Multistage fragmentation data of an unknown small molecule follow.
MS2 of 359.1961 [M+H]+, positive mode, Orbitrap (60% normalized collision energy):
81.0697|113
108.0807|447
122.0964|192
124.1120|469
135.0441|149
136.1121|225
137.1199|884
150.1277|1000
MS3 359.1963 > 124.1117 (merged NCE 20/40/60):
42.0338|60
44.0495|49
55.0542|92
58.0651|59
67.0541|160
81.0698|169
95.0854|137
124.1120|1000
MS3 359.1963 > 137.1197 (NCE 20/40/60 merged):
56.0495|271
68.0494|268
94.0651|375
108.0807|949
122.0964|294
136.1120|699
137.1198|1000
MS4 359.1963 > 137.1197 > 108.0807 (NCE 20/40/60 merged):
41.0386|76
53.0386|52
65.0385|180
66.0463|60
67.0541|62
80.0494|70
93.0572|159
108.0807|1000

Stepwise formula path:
C20H27N2O4+ -(C12H13NO4)-> C8H14N+
C20H27N2O4+ -(C11H12NO4)-> C9H15N+ -(C2H5)-> C7H10N+
1. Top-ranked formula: C20H26N2O4
2. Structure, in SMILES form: CC(Oc1ccc2c(c1)OCO2)C(=O)N1CC(N2CC3CCCC3C2)C1
